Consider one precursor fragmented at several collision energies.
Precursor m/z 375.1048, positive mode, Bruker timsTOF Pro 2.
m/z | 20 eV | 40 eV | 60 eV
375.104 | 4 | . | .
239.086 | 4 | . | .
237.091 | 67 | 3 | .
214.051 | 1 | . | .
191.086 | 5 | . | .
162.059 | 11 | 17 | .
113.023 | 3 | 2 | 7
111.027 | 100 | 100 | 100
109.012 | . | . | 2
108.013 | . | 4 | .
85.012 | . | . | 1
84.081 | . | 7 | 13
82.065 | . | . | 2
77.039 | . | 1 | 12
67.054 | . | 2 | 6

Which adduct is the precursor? [M+H]+. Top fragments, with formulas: 237.091 C8H17N2O4S+; 162.059 C6H12NO2S+; 111.027 C6H7S+; 84.081 C5H10N+. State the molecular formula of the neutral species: C15H22N2O5S2. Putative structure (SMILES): CC(C(=O)N(CC(=O)O)C1CCN(S(C)(=O)=O)CC1)c1cccs1.
